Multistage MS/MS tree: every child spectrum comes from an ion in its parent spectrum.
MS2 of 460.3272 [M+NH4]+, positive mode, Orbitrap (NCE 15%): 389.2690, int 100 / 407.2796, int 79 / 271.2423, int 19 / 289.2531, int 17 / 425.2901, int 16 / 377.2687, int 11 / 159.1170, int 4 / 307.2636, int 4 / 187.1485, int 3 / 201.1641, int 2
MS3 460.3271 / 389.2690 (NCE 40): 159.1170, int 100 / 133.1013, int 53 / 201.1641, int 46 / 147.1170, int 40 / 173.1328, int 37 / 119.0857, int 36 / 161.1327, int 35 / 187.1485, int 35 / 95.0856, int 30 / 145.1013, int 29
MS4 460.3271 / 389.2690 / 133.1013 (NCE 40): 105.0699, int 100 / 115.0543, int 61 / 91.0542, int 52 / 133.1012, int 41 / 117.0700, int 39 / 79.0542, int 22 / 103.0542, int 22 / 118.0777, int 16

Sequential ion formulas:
C24H46NO7+, minus H9NO3 gives C24H37O4+, minus C14H24O4 gives C10H13+
Chemical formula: C24H42O7. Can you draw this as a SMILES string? CC(CCOC(=O)CCC(=O)O)CCC1(C)C(C)CCC2(C)C1CC(O)C(O)C2(C)O.
